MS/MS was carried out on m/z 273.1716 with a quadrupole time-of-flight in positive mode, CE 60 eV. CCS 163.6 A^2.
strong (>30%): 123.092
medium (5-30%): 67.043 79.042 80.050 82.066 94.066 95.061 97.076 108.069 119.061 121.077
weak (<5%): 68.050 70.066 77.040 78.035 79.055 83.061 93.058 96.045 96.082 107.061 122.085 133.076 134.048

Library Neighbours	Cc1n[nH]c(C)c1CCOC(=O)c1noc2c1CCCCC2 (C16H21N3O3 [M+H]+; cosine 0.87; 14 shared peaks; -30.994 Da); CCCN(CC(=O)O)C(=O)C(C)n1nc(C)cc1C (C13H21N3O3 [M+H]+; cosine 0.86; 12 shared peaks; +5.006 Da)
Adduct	[M+H]+
Neutral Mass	272.1637
Formula	C15H20N4O
Smiles	CCN(C(=O)C(C)n1nc(C)cc1C)c1ccncc1
